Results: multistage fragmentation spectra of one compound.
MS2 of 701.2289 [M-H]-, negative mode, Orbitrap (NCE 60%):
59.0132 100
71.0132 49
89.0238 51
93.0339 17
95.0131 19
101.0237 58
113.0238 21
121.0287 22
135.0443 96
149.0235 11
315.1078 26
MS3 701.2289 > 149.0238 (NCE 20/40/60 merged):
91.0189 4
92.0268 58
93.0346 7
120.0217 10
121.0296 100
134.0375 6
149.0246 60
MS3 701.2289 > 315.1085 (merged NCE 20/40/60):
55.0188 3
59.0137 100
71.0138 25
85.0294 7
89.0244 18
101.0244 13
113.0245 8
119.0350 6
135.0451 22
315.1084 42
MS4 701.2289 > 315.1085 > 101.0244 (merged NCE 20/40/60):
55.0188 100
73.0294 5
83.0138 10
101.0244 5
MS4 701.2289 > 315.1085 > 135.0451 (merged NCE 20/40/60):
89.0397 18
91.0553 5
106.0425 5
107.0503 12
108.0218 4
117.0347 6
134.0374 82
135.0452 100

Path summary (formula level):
C31H41O18- -(C23H36O15)-> C8H5O3-
C31H41O18- -(C17H22O10)-> C14H19O8- -(C10H14O5)-> C4H5O3-
C31H41O18- -(C17H22O10)-> C14H19O8- -(C6H12O6)-> C8H7O2-
- what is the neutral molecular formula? C31H42O18
- Which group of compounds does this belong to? Saccharolipids
- Metabolite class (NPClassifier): Terpenoids > Monoterpenoids > Secoiridoid monoterpenoids
- Identified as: Neonuezhenide
- Give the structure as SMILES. CC=C1C(OC2OC(CO)C(O)C(O)C2O)OC=C(C(=O)OC)C1CC(=O)OCC1OC(OCCc2ccc(O)c(O)c2)C(O)C(O)C1O
